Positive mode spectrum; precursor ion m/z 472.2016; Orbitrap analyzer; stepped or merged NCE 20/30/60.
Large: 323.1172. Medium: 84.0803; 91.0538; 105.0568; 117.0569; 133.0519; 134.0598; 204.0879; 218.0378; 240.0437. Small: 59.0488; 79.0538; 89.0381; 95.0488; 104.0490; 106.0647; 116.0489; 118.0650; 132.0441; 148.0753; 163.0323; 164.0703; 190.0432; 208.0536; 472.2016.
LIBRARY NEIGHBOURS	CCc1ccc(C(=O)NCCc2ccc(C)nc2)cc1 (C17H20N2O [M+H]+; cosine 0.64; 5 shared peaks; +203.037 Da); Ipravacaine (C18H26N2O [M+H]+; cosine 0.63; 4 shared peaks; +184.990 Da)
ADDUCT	[M+H]+
NEUTRAL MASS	471.1940
CANDIDATE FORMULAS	C23H29N5O4S (+0.6 ppm), C15H28ClF6N7O (-1.0 ppm), C20H33ClF3N3O2S (+1.9 ppm), C27H21N9 (+4.9 ppm); 108 CHNOPSFCl formulas within 5 ppm
FORMULA	C23H29N5O4S
FRAGMENTS	323.1172 C14H19N4O3S+; 240.0437 C9H10N3O3S+; 134.0598 C8H8NO+; 117.0569 C8H7N+; 105.0568 C7H7N+; 104.0490 C7H6N+; 91.0538 C7H7+; 84.0803 C5H10N+
NAME	N-(2-ethylphenyl)-1-{[1-(2-methoxyethyl)-1H-1,2,3-benzotriazol-5-yl]sulfonyl}piperidine-2-carboxamide
SMILES	CCc1ccccc1NC(=O)C1CCCCN1S(=O)(=O)c1ccc2c(c1)nnn2CCOC
